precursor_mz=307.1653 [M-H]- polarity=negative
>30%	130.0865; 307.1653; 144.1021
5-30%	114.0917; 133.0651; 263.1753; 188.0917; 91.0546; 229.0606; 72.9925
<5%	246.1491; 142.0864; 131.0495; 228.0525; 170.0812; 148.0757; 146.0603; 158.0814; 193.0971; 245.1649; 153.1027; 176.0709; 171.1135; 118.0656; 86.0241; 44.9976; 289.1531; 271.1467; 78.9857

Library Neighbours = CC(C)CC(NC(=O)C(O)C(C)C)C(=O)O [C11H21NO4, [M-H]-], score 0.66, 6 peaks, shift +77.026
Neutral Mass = 308.1736
Candidate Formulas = C10H25N6O3P (0.0 ppm), C11H25ClN6O2 (-0.6 ppm), C16H27ClF2O (+2.4 ppm), C15H27F2O2P (+2.9 ppm), C16H24N2O4 (-3.3 ppm); 10 CHNOPSFCl formulas within 5 ppm
Formula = C16H24N2O4
Class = Organic acids and derivatives > Peptidomimetics > Hybrid peptides
Np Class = Amino acids and Peptides / Small peptides / Dipeptides
Smiles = OC(C(=O)NC(CC(C)C)C(=O)O)C(N)Cc1ccccc1
Name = Bestatin
Instrument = Orbitrap ID-X
Collision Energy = NCE 30%
